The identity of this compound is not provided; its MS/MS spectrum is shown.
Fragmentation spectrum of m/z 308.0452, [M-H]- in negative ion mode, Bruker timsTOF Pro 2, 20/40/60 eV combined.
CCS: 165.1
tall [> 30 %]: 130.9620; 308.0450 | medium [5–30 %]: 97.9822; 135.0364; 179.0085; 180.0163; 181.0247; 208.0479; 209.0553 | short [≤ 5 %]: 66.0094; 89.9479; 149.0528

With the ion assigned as [M-H]-, the free molecule has mass 308.0452 + 1.0073 = 309.0525.
My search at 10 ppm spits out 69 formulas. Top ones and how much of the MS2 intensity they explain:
C9H13F2N5OS2 -1.6 ppm, 97%
C6H11F4N5O3S +2.0 ppm, 96%
C12H12FN5S2 +2.1 ppm, 97%
C8H17F2NO5S2 +2.8 ppm, 92%
C11H17ClFN3S2 -3.8 ppm, 93%
Rather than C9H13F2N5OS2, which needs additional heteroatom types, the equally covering C12H12FN5S2 is selected (+2.1 ppm, RDBE 9).
Working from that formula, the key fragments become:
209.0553 C10H10FN2S-, loss of C2HN3S
208.0479 C10H9FN2S-, loss of C2H2N3S
181.0247 C8H6FN2S-, loss of C4H5N3S
180.0163 C8H5FN2S-, loss of C4H6N3S
179.0085 C8H4FN2S-, loss of C4H7N3S
135.0364 C7H4FN2-, loss of C5H7N3S2
130.9620 C2HN3S2-, loss of C10H10FN2
97.9822 C2N3S-, loss of C10H11FN2S
For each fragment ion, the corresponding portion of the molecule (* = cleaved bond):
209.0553 *SCc1nc2cc(F)ccc2n1CC
208.0479 *SCc1nc2cc(F)ccc2n1CC
181.0247 *SCc1nc2cc(F)ccc2n1*
180.0163 *SCc1nc2cc(F)ccc2n1*
In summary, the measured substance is CCn1c(CSc2nnc(N)s2)nc2cc(F)ccc21, of composition C12H12FN5S2.
